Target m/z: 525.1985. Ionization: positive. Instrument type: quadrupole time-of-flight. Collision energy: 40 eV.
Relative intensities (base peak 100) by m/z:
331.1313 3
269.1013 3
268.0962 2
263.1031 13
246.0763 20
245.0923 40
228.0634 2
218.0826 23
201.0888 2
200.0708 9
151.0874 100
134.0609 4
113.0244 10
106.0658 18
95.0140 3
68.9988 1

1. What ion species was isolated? [2M+H]+
2. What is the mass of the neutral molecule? 262.0954
3. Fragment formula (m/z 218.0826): C12H12NO3+
4. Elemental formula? C13H14N2O4
5. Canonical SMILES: NC(=O)Cc1ccc(NC(=O)C2(C(=O)O)CC2)cc1
